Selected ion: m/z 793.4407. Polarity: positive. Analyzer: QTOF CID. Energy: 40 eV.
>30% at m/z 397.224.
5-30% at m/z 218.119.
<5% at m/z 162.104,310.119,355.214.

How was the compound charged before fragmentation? [2M+H]+. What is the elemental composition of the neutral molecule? C22H28N4O3. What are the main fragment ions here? 397.224 C22H29N4O3+; 355.214 C20H27N4O2+; 218.119 C13H16NO2+. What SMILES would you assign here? Cc1nnc(C23CCC2CCN3C(=O)c2ccc(C(=O)NCC(C)(C)C)cc2)o1.
